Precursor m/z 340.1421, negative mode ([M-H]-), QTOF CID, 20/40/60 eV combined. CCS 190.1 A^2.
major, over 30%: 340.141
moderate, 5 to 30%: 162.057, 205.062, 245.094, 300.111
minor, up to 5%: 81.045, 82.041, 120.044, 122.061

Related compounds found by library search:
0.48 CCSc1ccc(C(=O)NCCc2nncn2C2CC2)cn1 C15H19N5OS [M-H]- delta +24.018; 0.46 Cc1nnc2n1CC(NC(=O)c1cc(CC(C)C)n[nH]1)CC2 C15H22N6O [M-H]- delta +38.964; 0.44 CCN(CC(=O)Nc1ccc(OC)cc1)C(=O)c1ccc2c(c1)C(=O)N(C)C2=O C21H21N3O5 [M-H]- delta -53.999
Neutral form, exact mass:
341.1488
What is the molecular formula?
C17H19N5O3
Any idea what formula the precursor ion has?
C17H18N5O3-
Fragmentation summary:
300.111 C14H14N5O3-; 205.062 C10H9N2O3-; 162.057 C9H8NO2-
2D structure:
Cc1nnc(CNC(=O)c2ccc3c(c2)N(C)C(=O)CO3)n1C1CC1
